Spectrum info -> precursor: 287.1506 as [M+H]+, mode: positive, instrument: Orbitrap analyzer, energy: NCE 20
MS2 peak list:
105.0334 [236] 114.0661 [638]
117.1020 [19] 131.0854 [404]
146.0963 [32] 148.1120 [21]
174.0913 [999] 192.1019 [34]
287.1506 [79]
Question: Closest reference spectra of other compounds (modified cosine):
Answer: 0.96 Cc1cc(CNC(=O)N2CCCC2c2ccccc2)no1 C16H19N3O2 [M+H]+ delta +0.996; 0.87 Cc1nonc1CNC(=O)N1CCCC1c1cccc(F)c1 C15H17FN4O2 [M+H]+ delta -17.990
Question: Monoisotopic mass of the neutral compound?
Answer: 286.1430
Question: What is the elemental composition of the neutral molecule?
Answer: C15H18N4O2
Question: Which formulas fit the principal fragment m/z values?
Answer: 174.0913 C11H12NO+; 146.0963 C10H12N+; 131.0854 C10H11+; 114.0661 C4H8N3O+
Question: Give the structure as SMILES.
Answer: Cc1nc(CNC(=O)N2CCCC2c2ccccc2)no1
